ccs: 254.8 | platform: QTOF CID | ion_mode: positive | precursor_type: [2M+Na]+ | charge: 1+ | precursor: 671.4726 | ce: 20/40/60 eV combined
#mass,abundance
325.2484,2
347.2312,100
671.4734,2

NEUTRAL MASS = 324.2413
FORMULA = C18H32N2O3
